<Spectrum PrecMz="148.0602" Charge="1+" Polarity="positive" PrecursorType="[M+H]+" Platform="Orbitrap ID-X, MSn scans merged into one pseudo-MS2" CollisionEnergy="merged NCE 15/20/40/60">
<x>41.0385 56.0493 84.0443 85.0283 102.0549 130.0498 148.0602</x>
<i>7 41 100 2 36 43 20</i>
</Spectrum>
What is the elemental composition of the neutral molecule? C5H9NO4. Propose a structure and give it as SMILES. NC(CCC(=O)O)C(=O)O. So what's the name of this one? L-glutamic acid. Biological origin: Caenorhabditis elegans, Pisum sativum, Escherichia coli and 22 more.
